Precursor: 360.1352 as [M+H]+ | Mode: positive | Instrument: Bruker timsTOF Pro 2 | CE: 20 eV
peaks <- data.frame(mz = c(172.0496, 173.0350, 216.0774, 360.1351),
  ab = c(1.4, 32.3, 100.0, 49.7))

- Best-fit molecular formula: C21H17N3O3
- Formula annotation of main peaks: 216.0774 C11H10N3O2+; 173.0350 C9H5N2O2+
- Connectivity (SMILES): O=C(NCCOc1cccc2ccccc12)c1cnc2ccccn2c1=O
- Compound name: N-[2-(naphthalen-1-yloxy)ethyl]-4-oxo-4H-pyrido[1,2-a]pyrimidine-3-carboxamide
